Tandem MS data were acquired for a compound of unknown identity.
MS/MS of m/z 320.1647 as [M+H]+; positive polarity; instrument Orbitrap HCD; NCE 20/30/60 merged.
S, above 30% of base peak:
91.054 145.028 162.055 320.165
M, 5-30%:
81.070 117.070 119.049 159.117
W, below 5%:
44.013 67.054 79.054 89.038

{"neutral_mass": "319.1572", "fragments": "162.055 C9H8NO2+, 159.117 C12H15+, 145.028 C9H5O2+, 119.049 C8H7O+, 117.070 C9H9+, 91.054 C7H7+, 81.070 C6H9+, 67.054 C5H7+", "formula": "C21H21NO2", "smiles": "O=C(NCC1(c2ccccc2)CCCC1)c1cc2ccccc2o1"}
